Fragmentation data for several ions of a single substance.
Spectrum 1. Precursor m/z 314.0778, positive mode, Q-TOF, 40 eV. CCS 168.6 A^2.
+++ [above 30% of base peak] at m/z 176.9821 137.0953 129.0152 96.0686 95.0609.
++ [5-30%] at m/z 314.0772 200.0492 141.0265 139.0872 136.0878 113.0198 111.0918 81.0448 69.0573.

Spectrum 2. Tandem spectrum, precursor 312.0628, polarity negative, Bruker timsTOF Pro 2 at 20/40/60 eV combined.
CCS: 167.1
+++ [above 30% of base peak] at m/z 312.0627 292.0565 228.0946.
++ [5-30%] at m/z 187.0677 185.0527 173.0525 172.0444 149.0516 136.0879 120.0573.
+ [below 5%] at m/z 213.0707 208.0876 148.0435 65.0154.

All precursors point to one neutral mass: 313.0705 from 314.0778 as [M+H]+, 313.0701 from 312.0628 as [M-H]-.
MolecularFormula:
C13H13F2N3O2S
Assign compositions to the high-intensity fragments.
from the [M+H]+ precursor, 200.0492 C7H10N3O2S+, 176.9821 C6H3F2O2S+, 113.0198 C6H3F2+, 95.0609 C5H7N2+
Output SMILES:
c1(F)cc(F)ccc1S(=O)(=O)Nc1cc(CC)nc(C)n1
Any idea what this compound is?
N-(6-ethyl-2-methylpyrimidin-4-yl)-2,4-difluorobenzene-1-sulfonamide
